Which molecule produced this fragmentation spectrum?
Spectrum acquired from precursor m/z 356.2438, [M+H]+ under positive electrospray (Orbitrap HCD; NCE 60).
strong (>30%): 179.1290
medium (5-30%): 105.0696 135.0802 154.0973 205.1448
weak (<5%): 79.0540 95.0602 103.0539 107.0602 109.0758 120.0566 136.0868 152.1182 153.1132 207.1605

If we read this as [M+H]+, the neutral should be 356.2438 - 1.0073 = 355.2365 Da.
Tolerance 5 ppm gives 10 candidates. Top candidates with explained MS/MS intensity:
C20H37NS2 -0.6 ppm, 5%
C19H33NO5 +1.8 ppm, 20%
C20H29N5O -1.9 ppm, 100%
Under C20H29N5O, m/z 179.1290 reads as C9H15N4+; under C19H33NO5 it has no valid formula.
Of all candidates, C20H29N5O explains the product ions best (-1.9 ppm, RDBE 9).
What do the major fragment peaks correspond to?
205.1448 C11H17N4+, loss of C9H13NO
179.1290 C9H15N4+, loss of C11H15NO
136.0868 C7H10N3+, loss of C13H20N2O
135.0802 C9H11O+, loss of C11H19N5
105.0696 C8H9+, loss of C12H21N5O
Substructures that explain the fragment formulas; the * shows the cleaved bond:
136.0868 *c1nc(C)cc(N(C)C)n1
135.0802 *CCc1ccc(OC)cc1
105.0696 *CCc1ccc(*)cc1
Structure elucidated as C(Cc1ccc(OC)cc1)N1CCN(c2nc(C)cc(N(C)C)n2)CC1; its formula is C20H29N5O.
